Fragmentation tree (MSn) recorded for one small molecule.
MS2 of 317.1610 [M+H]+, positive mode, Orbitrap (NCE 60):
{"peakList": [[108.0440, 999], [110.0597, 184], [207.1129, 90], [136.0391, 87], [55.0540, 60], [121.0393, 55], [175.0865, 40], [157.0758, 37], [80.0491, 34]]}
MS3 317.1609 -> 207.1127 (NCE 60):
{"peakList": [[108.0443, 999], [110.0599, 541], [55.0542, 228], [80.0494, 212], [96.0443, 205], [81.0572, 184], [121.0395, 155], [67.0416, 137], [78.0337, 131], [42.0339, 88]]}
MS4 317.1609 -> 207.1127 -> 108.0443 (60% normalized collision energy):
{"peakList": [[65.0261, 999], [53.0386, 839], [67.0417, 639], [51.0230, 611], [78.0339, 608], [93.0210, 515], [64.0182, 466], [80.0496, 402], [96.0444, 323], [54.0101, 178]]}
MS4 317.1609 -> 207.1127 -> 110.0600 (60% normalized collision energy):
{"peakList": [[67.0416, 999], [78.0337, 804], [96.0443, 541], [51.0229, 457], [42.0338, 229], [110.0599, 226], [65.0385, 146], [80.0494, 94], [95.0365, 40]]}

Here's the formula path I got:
C16H21N4O3+ -(C5H6N2O)-> C11H15N2O2+ -(C5H9NO)-> C6H6NO+
C16H21N4O3+ -(C5H6N2O)-> C11H15N2O2+ -(C5H7NO)-> C6H8NO+
Based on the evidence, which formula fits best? C16H20N4O3. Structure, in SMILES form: CC(C)C(NC(=O)c1cccc(=O)n1C)c1nc(C2CC2)no1.
